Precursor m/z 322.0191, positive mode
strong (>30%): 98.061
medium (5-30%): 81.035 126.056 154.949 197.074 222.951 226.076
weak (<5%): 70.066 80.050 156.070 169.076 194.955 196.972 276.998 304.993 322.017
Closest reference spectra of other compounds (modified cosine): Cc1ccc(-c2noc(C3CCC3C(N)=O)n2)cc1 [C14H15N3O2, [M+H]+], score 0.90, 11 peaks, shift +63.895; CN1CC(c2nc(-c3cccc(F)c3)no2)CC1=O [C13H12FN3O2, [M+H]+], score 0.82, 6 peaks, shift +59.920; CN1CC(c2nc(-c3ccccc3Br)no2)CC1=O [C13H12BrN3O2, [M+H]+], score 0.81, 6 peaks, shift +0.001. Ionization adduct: [M+H]+. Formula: C13H12BrN3O2. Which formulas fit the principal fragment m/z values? 226.076 C13H10N2O2+, 222.951 C8H4BrN2O+, 154.949 C6H4Br+, 98.061 C5H8NO+, 81.035 C5H5O+. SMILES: o1nc(-c2ccc(Br)cc2)nc1C1CCC1C(N)=O. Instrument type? Bruker timsTOF Pro 2. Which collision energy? stepped 20/40/60 eV. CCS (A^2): 164.4.
